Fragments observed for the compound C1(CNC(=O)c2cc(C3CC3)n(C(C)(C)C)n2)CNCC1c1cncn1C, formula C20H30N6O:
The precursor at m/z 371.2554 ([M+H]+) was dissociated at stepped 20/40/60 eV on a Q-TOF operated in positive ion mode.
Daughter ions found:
109.077,5
123.092,4
135.056,19
135.093,12
147.093,3
152.119,6
164.119,4
181.146,9
272.151,4
286.167,10
315.194,49
371.257,100
CCS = 199.0
